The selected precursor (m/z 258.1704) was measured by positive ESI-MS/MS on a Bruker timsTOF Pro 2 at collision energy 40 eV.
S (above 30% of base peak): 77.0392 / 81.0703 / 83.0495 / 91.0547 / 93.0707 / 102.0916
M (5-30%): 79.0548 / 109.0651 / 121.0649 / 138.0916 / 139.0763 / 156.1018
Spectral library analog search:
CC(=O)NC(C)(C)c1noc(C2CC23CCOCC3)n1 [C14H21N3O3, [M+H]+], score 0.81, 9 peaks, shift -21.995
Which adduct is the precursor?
[M+H]+
What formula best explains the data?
C13H23NO4
Which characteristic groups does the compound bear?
carboxylic acid; amide
What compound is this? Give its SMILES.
CC(C)(C)C(=O)NCC(CC1CCOC1)C(=O)O
Which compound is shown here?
3-(2,2-dimethylpropanamido)-2-[(oxolan-3-yl)methyl]propanoic acid
